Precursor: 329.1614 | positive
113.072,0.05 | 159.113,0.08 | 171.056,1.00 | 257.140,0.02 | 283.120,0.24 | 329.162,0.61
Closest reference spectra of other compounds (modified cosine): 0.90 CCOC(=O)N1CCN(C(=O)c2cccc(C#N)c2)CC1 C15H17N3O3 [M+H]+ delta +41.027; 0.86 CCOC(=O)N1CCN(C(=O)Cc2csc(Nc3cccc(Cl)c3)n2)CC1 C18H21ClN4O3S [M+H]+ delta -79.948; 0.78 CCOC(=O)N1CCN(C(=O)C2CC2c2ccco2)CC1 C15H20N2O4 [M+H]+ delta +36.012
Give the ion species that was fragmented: [M+H]+
What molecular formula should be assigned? C17H20N4O3
Any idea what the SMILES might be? CCOC(=O)N1CCN(C(=O)c2cc(-c3ccccc3)[nH]n2)CC1
Instrument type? Bruker timsTOF Pro 2
Collision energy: 20 eV
Collision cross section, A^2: 185.2
